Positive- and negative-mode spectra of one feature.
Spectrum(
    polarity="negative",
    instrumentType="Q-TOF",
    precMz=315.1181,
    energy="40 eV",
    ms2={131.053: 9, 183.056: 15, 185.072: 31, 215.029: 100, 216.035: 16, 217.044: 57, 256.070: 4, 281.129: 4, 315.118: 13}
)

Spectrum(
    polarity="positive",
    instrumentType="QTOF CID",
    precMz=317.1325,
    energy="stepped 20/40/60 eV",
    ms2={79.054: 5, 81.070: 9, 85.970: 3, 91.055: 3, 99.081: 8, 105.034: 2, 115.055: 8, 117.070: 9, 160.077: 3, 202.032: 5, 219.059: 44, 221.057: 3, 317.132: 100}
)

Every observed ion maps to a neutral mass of 316.1254 from 315.1181 as [M-H]-; 316.1252 from 317.1325 as [M+H]+.
{"formula": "C17H20N2O2S", "fragments": "from the [M-H]- precursor, 217.044 C11H9N2OS-; 215.029 C11H7N2OS-; 185.072 C11H9N2O-; 183.056 C11H7N2O-; 131.053 C6H11OS-", "smiles": "Cc1c(-c2ccccc2)[nH]c(SCC2CCCCO2)nc1=O"}
